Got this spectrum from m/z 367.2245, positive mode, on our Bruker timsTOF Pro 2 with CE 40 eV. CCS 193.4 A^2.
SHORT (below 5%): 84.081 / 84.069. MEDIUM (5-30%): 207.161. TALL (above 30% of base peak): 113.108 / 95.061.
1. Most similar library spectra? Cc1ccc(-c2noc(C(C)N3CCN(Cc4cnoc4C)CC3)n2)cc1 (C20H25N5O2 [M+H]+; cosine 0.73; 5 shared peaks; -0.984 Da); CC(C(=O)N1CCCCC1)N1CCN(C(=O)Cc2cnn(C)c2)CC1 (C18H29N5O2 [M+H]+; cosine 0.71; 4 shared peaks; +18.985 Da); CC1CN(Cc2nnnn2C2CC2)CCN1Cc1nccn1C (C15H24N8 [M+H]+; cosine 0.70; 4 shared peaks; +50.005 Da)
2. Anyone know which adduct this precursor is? [M+H]+
3. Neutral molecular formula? C20H26N6O
4. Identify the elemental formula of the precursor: C20H27N6O+
5. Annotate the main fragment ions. 207.161 C11H19N4+; 113.108 C6H13N2+; 95.061 C5H7N2+
6. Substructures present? tertiary amine, benzene ring, piperazine, pyrazole
7. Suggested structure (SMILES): Cc1ccc(-c2noc(C(C)N3CCN(Cc4c[nH]nc4C)CC3)n2)cc1
